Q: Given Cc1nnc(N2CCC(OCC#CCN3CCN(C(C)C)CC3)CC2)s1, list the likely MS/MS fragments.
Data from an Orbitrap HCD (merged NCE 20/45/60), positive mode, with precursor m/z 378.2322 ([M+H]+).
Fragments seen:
peak_mz <- c(56.049, 58.065, 70.065, 84.080, 98.083, 127.122, 234.102, 235.086, 235.111, 237.102, 251.117, 263.105, 278.129, 378.228)
height <- c(0.028, 0.035, 0.244, 0.240, 0.046, 0.620, 0.026, 0.073, 0.038, 0.027, 0.021, 0.107, 0.720, 1.000)
assignment <- c("C3H6N+", "C3H8N+", "C4H8N+", "C5H10N+", "C5H10N2+", "C7H15N2+", NA, NA, NA, NA, NA, NA, NA, NA)
